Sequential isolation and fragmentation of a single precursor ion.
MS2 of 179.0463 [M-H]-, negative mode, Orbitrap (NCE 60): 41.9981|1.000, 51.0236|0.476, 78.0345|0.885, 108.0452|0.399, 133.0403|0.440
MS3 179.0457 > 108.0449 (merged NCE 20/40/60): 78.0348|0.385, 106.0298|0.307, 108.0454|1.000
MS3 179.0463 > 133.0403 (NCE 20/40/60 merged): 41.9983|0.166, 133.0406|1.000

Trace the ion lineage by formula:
C8H7N2O3- -(C2HNO2)-> C6H6NO-
C8H7N2O3- -(CH2O2)-> C7H5N2O-
{"formula": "C8H8N2O3", "smiles": "c1(C(=O)NCC(=O)O)cccnc1", "name": "Nicotinuric acid"}
